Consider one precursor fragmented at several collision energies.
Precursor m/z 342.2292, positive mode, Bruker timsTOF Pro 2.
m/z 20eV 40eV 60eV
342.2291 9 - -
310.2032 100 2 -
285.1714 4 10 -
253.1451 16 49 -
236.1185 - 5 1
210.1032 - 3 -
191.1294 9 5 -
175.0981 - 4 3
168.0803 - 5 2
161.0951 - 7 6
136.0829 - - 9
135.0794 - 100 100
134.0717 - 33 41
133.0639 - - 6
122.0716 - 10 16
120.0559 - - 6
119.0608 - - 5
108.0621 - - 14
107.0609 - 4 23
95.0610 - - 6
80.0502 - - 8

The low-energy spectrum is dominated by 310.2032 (C18H24N5+), the high-energy spectrum by 135.0794 (C9H11O+).
adduct	[M+H]+
fragments	310.2032 C18H24N5+; 253.1451 C15H17N4+; 135.0794 C9H11O+; 134.0717 C7H8N3+; 122.0716 C6H8N3+
formula	C19H27N5O
smiles	COC(C)c1cccc(NCc2cnc(N3CCN(C)CC3)nc2)c1
